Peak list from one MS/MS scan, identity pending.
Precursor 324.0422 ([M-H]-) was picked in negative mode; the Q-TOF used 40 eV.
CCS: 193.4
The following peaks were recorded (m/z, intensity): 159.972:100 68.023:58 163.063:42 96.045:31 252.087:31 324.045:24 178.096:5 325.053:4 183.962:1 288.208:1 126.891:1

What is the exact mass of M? 325.0497. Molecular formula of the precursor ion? C13H12Cl2N5O-. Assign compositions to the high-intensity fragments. 252.087 C13H10N5O-, 163.063 C7H7N4O-, 159.972 C6H4Cl2N-, 96.045 C5H6NO-, 68.023 C2H2N3-. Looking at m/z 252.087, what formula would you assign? C13H10N5O-. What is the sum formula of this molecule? C13H13Cl2N5O. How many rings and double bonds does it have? 9. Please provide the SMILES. O=C(NC1CCN(c2ccc(Cl)cc2Cl)C1)c1c[nH]nn1. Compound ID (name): N-[1-(2,4-dichlorophenyl)pyrrolidin-3-yl]-1H-1,2,3-triazole-4-carboxamide.
